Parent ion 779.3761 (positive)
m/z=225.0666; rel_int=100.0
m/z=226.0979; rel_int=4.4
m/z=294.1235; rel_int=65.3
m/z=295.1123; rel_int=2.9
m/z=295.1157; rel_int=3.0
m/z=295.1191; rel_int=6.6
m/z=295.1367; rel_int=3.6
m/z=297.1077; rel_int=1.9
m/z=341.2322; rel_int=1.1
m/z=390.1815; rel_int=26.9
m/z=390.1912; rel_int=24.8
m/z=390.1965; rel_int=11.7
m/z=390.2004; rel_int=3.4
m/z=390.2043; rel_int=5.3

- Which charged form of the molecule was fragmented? [2M+H]+
- Elemental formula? C22H23N5O2
- Fragment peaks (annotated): 390.1912 C22H24N5O2+, 295.1191 C16H15N4O2+, 294.1235 C17H16N3O2+, 226.0979 C13H12N3O+, 225.0666 C13H9N2O2+
- Suggested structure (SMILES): Cc1n[nH]c(C)c1C1CCCN1C(=O)c1cccc(NC(=O)c2cccnc2)c1
- Instrument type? Bruker timsTOF Pro 2
- Collision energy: stepped 20/40/60 eV
